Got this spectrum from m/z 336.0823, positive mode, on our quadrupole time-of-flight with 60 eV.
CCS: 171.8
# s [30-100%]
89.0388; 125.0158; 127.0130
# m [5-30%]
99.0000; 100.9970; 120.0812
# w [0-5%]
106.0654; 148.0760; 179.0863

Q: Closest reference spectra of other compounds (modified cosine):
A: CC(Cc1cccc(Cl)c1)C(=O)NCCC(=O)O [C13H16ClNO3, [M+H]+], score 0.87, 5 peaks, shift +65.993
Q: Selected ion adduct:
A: [M+H]+
Q: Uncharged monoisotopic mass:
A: 335.0747
Q: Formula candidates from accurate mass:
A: C17H18ClNO2S (+1.0 ppm), C10H9F4N7O2 (-1.1 ppm), C9H22ClN3O4S2 (+3.0 ppm), C8H14F4N5O3P (-6.0 ppm); 90 CHNOPSFCl formulas within 10 ppm
Q: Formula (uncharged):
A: C17H18ClNO2S
Q: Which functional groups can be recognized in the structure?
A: amide; benzene ring; aryl chloride
Q: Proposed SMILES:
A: Cc1cccc(C)c1NC(=O)CS(=O)Cc1cccc(Cl)c1
